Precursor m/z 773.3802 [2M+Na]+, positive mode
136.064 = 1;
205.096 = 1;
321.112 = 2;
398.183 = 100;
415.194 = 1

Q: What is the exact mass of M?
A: 375.1947
Q: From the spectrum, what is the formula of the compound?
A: C23H25N3O2
Q: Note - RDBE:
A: 13
Q: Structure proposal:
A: O=C(C(=O)N1CCN(C2c3ccccc3-c3ccccc32)CC1)N1CCCC1
Q: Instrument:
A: Bruker timsTOF Pro 2
Q: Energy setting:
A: 60 eV
Q: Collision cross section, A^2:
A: 264.6
